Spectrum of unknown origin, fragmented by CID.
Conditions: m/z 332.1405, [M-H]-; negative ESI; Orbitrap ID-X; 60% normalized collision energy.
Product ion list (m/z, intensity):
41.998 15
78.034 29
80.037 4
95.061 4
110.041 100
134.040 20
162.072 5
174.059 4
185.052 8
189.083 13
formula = C17H20FN3O3
smiles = c1(CC)c(C(=O)NCC(C)CC(=O)O)cnn1-c1ccc(F)cc1
